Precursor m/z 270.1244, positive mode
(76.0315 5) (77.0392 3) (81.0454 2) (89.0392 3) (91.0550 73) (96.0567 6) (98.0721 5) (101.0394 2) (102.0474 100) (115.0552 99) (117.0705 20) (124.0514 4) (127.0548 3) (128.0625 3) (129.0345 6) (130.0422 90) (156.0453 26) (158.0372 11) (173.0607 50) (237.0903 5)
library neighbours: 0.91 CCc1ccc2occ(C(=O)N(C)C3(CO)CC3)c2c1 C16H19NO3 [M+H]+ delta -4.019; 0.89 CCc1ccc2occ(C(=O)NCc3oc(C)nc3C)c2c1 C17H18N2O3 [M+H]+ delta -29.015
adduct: [M+H]+
candidate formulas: C15H15N3O2 (+2.6 ppm), C9H17F2N3O4 (-5.9 ppm), C8H12FN9O (+8.3 ppm); 18 CHNOPSFCl formulas within 10 ppm
formula: C15H15N3O2
fragments: 115.0552 C9H7+; 102.0474 C8H6+; 91.0550 C7H7+
smiles: CCc1ccc2occ(C(=O)Nc3ccn(C)n3)c2c1
instrument: Bruker timsTOF Pro 2
collision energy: 60 eV
ccs: 164.3
